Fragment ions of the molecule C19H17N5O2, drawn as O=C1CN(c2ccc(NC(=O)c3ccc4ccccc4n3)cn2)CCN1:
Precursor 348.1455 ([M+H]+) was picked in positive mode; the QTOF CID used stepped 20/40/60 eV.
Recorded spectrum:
Big peaks [>30%]: 130.066 162.066 291.124 320.152 348.146. Mid-size peaks [5-30%]: 119.025 128.050 136.051 148.051 160.051 265.109 277.109 289.109. Small peaks [<5%]: 191.094 302.140 330.136.
